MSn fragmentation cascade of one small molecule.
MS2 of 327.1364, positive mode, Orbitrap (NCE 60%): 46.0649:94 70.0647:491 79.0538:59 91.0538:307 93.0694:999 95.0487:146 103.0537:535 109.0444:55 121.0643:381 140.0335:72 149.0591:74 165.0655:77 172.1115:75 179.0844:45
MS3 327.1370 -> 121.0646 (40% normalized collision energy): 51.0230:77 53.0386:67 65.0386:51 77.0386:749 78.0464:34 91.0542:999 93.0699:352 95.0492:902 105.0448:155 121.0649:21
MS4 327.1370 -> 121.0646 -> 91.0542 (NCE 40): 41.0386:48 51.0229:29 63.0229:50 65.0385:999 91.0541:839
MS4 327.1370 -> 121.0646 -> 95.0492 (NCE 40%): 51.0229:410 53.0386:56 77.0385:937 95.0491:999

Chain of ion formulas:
C15H23N2O4S+ -(C7H14N2O3S)-> C8H9O+ -(CH2O)-> C7H7+
C15H23N2O4S+ -(C7H14N2O3S)-> C8H9O+ -(C2H2)-> C6H7O+
{"adduct": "[M+H]+", "formula": "C15H22N2O4S", "smiles": "CCNS(=O)(=O)C1CCN(C(C(=O)O)c2ccccc2C)C1"}
